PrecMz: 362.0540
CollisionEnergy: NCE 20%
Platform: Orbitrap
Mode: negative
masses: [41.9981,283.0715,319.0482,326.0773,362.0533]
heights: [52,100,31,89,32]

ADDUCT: [M-H]-
NEUTRAL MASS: 363.0622
FORMULA: C16H14ClN3O5
PRECURSOR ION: C16H13ClN3O5-
FRAGMENTS: 326.0773 C16H12N3O5-, 283.0715 C15H11N2O4-, 41.9981 CNO-
GROUPS: amide, imide, benzene ring
SMILES: O=C(CCl)NCc1cccc2c1C(=O)N(C1CCC(=O)NC1=O)C2=O
NAME: TNF-alpha-IN-1
